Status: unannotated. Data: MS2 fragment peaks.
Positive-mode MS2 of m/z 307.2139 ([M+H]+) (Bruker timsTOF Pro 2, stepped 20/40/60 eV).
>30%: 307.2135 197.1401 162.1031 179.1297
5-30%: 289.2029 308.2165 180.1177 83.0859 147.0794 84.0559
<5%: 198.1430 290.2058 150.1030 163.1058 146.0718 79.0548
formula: C16H26N4O2
smiles: Cn1cnnc1C1CC(O)C(CNC(=O)C2CCCCC2)C1
